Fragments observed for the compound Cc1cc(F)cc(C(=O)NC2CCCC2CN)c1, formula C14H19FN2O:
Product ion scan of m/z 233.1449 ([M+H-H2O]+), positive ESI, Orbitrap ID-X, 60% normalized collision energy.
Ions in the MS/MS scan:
53.038(3) "C4H5+" | 56.049(7) "C3H6N+" | 79.054(17) "C6H7+" | 81.070(24) "C6H9+" | 109.044(3) "C7H6F+" | 136.055(100) "C8H7FN+" | 153.082(7) | 233.145(11) "C14H18FN2+"
